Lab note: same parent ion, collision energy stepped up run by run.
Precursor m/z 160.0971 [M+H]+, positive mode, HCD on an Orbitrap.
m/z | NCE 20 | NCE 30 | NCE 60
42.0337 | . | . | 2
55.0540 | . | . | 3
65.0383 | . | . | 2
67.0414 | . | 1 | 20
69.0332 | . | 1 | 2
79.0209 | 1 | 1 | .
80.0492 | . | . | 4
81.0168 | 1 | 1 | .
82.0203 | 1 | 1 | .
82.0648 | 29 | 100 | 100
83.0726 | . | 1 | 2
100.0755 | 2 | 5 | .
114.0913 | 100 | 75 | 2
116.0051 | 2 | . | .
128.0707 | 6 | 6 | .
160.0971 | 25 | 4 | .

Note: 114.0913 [C6H12NO+] is the top peak at low CE, replaced by 82.0648 [C5H8N+] once the energy is high.
Label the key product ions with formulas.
114.0913 C6H12NO+; 82.0648 C5H8N+; 67.0414 C4H5N+
Anyone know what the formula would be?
C7H13NO3
What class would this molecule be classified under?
Organic acids and derivatives / Carboxylic acids and derivatives
Biosynthetic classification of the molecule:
Alkaloids / Ornithine alkaloids
Candidate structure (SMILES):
COC1CC(C(=O)O)N(C)C1
State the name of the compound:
(2S,4S)-4-Methoxy-1-methylpyrrolidine-2-carboxylic acid
